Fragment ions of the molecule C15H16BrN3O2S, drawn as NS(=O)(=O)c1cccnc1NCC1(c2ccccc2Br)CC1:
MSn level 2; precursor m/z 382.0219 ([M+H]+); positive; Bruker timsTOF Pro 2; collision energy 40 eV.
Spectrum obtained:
273.003	7	C13H10BrN2+
271.995	11
221.109	14	C15H13N2+
207.094	23
180.966	8	C8H6Br+
168.966	28	C7H6Br+
167.074	9
157.008	16	C5H5N2O2S+
130.078	100	C10H10+
129.071	41	C10H9+
115.055	11	C9H7+
93.045	25	C5H5N2+
